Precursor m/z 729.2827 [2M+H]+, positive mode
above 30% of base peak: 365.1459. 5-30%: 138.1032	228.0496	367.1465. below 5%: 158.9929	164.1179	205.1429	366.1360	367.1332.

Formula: C17H21FN4O2S
Smiles: O=S(=O)(c1ccccc1F)N1CCCC1c1nnc2n1CCCCC2
Instrument: Bruker timsTOF Pro 2
Collision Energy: 60 eV
Ccs: 260.2
